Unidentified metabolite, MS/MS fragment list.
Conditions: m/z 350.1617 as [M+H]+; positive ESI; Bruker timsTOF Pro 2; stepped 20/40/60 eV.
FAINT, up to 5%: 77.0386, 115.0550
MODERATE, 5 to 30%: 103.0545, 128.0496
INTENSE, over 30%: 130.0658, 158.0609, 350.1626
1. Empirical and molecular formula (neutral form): C19H19N5O2
2. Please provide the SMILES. O=C(c1cnccn1)N1CCN(Cc2cc3ccccc3[nH]c2=O)CC1
